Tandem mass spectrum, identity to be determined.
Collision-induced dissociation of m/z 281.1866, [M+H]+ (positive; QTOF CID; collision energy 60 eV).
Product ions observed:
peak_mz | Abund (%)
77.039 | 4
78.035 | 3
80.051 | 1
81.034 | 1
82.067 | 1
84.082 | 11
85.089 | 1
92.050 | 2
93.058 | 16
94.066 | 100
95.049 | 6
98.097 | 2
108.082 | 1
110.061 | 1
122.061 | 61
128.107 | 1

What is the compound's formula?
C15H24N2O3
Top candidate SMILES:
COCC1CN(Cc2nc(C)ccc2O)CC(C)(C)O1
